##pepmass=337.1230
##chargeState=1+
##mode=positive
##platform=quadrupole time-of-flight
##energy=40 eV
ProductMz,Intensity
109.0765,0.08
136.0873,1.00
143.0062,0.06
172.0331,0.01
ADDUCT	[M+H]+
FORMULA	C16H18ClFN4O
SMILES	CN(Cc1ccc(F)cc1Cl)C(=O)C1NCCc2c1cnn2C
